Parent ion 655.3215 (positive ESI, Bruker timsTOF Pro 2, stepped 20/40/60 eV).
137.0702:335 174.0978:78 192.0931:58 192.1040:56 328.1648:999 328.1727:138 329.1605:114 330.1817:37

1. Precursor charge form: [2M+H]+
2. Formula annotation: C18H21N3O3
3. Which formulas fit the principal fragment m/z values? 328.1648 C18H22N3O3+; 137.0702 C7H9N2O+
4. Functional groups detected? carboxylic acid; amide; benzene ring; pyrrolidine; pyrazole
5. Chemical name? rac-(3R,4R)-4-phenyl-1-(3-propyl-1H-pyrazole-5-carbonyl)pyrrolidine-3-carboxylic acid
6. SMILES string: CCCc1cc(C(=O)N2CC(C(=O)O)C(c3ccccc3)C2)[nH]n1
